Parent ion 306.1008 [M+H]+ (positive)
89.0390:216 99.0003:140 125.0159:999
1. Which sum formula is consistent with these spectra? C15H16ClN3O2
2. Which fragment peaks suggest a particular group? 125.0159 = chlorobenzyl
3. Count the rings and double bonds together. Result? 9
4. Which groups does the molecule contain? amide; benzene ring; aryl chloride
5. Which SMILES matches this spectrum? CCN(Cc1ccccc1Cl)C(=O)c1ccc(=O)n(C)n1
6. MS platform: Bruker timsTOF Pro 2
7. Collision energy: 60 eV
8. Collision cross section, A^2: 167.2
